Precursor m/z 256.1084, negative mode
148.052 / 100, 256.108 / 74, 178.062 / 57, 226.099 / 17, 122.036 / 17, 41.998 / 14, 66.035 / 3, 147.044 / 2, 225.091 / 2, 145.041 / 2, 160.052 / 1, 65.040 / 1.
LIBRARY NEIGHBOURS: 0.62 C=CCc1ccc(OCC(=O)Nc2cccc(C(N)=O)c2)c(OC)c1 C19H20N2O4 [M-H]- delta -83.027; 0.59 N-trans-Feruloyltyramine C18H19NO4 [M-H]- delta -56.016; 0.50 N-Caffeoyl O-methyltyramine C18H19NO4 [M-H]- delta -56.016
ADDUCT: [M-H]-
NEUTRAL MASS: 257.1164
FORMULA: C14H15N3O2
PRECURSOR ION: C14H14N3O2-
SMILES: O=C(Nc1cc(C2CCCO2)n[nH]1)c1ccccc1
NAME: N-[3-(oxolan-2-yl)-1H-pyrazol-5-yl]benzamide
INSTRUMENT: Orbitrap ID-X, MSn scans merged into one pseudo-MS2
COLLISION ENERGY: stepped or merged NCE 20/40/45/60
